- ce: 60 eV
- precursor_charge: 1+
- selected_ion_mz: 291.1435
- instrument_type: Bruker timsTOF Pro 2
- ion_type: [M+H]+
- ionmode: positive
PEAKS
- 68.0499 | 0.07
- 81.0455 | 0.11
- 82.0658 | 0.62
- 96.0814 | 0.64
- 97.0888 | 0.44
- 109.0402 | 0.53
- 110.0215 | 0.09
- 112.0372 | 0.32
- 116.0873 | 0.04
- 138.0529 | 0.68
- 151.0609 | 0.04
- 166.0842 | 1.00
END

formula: C12H17F3N4O
smiles: CN1CC(NC(=O)c2cn(C)cn2)CCC1C(F)(F)F
name: 1-methyl-N-[1-methyl-6-(trifluoromethyl)piperidin-3-yl]-1H-imidazole-4-carboxamide
